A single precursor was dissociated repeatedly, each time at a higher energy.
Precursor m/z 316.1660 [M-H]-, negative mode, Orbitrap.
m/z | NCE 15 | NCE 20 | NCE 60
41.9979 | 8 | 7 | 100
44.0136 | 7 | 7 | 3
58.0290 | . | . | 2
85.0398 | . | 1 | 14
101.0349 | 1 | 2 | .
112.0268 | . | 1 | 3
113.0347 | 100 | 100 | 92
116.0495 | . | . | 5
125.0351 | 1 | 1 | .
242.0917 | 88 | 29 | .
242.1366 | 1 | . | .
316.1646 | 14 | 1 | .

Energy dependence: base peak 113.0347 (C4H5N2O2-) at low CE -> 41.9979 (CNO-) at high CE.
Question: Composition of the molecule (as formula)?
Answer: C17H23N3O3
Question: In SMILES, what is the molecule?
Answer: CNC(=O)C(Cc1c[nH]c2ccccc12)NC(=O)OC(C)(C)C
Question: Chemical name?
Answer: Tert-butyl N-[2-(1H-indol-3-yl)-1-(methylcarbamoyl)ethyl]carbamate
